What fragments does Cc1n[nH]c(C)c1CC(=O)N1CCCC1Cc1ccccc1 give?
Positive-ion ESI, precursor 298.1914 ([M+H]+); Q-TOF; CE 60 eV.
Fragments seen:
- tall (above 30% of base peak): 91.055 [C7H7+],109.077 [C6H9N2+]
- medium (5-30%): 68.050 [C4H6N+],69.057 [C4H7N+],115.055 [C9H7+],117.071 [C9H9+]
- short (below 5%): 70.065 [C4H8N+],82.066 [C5H8N+],95.061 [C5H7N2+],105.071 [C8H9+],137.072 [C7H9N2O+]
Ion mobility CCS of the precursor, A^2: 175.5
